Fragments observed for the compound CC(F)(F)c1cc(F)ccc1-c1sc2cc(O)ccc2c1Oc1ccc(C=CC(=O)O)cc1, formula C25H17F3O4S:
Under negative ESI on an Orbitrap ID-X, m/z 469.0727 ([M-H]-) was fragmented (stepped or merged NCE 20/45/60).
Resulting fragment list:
above 30% of base peak: 283.0222; 469.0705
5-30%: 119.0499; 150.9855; 265.0117; 282.0143; 285.0176; 323.0343; 385.0680; 405.0744
below 5%: 250.0425; 254.0198; 255.0275; 263.0161; 267.0272; 322.0264; 365.0623; 425.0805
